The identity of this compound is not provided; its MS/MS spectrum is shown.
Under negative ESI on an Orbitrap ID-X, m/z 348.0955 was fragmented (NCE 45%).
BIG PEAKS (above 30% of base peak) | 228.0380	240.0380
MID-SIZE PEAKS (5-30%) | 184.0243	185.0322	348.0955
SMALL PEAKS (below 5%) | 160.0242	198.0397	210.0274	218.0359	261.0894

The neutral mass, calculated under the [M-H]- assumption, is 348.0955 + 1.0073 = 349.1028 Da.
44 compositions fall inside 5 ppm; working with C17H14F3N3O2 (-3.0 ppm; RDBE 11).
Subformula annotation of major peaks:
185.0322 C8H4F3N2-, loss of C9H9NO2
184.0243 C8H3F3N2-, loss of C9H10NO2
Our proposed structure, c12ccc(C(=O)NCCc3ccc(O)cc3)cc1[nH]c(C(F)(F)F)n2, matches the formula C17H14F3N3O2.
